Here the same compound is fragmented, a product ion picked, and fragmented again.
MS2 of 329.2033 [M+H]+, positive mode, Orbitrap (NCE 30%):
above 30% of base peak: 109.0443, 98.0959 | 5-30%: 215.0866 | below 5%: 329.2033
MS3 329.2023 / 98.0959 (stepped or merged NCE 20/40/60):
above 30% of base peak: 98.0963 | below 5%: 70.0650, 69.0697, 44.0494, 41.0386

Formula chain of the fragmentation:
C20H26FN2O+, minus C14H14FNO gives C6H12N+
formula: C20H25FN2O
name: 1-{2-[(2-fluorobenzyl)oxy]phenyl}-N-(piperidin-4-ylmethyl)methanamine
smiles: Fc1ccccc1COc1ccccc1CNCC1CCNCC1
